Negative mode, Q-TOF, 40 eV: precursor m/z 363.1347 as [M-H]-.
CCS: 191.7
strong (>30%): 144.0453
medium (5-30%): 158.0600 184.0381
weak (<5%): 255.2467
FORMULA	C21H20N2O4
SMILES	CCN(Cc1ccc2c(c1)OCO2)C(=O)Cn1ccc(=O)c2ccccc21
